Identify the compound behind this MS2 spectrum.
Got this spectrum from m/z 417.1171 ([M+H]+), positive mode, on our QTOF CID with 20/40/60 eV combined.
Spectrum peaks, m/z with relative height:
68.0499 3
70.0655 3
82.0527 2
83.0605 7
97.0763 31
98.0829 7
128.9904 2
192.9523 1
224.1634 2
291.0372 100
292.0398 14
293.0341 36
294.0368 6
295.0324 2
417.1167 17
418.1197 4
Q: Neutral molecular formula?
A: C17H22ClFN4O3S
Q: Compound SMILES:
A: n1c(CN2CCN(S(=O)(=O)c3ccc(F)c(Cl)c3)CC2)noc1C(C)(C)C
